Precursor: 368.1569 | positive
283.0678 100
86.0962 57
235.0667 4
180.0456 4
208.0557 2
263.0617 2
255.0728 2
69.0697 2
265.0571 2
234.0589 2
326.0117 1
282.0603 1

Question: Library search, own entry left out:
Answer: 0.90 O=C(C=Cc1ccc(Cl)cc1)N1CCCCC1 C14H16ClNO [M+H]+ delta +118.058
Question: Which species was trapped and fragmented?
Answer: [M+H]+
Question: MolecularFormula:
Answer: C21H19F2N3O
Question: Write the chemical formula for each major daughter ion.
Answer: 283.0678 C16H9F2N2O+; 235.0667 C15H8FN2+; 86.0962 C5H12N+
Question: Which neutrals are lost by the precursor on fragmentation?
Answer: C5H11N (piperidine) to 283.0678
Question: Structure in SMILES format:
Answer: C1CCCCN1C(=O)c1cnc2ccc(F)cc2c1Nc1cccc(F)c1
Question: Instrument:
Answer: Orbitrap ID-X
Question: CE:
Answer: NCE 60%
